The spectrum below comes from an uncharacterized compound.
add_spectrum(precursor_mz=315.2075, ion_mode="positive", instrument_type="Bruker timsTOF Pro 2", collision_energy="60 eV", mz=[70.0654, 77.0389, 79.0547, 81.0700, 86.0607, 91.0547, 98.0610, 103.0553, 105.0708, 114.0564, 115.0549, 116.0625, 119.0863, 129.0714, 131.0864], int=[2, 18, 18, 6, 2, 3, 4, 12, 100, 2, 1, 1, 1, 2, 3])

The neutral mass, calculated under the [M+H]+ assumption, is 315.2075 - 1.0073 = 314.2002 Da.
18 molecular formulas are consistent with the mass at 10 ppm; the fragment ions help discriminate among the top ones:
C12H26N8S +0.3 ppm, 97%
C19H26N2O2 +2.5 ppm, 100%
C12H23FN8O +7.4 ppm, 98%
Best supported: C19H26N2O2, mass error +2.5 ppm, RDBE 8.
Annotated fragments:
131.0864 C10H11+, loss of C9H16N2O2
105.0708 C8H9+, loss of C11H18N2O2
103.0553 C8H7+, loss of C11H20N2O2
98.0610 C5H8NO+, loss of C14H19NO
81.0700 C6H9+, loss of C13H18N2O2
79.0547 C6H7+, loss of C13H20N2O2
77.0389 C6H5+, loss of C13H22N2O2; phenyl
The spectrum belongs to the C19H26N2O2 compound C1(C(=O)NCC2(c3cccc(C)c3)CCCC2)CCC(=O)NC1.
